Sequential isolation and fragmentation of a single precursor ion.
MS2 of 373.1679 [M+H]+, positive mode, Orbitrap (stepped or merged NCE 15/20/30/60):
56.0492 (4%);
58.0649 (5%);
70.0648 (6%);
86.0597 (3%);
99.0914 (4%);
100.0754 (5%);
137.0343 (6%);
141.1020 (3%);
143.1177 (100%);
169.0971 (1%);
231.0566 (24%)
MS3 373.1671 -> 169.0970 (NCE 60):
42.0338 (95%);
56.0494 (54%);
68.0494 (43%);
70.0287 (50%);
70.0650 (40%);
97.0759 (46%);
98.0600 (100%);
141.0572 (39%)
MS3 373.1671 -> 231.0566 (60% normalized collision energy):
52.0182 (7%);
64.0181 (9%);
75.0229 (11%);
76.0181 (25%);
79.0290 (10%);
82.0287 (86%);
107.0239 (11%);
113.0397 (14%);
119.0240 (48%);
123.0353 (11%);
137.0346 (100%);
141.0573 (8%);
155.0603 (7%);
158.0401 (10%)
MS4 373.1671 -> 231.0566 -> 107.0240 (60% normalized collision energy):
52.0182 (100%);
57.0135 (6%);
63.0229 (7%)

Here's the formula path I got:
C19H22FN4O3+ -(C11H9FN2O)-> C8H13N2O2+
C19H22FN4O3+ -(C7H14N2O)-> C12H8FN2O2+ -(C7H5FO)-> C5H3N2O+
1. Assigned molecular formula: C19H21FN4O3
2. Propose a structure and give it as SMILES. O=C(Nc1ccc(Oc2ccc(F)cc2)nc1)N1CCN2CCOCC2C1
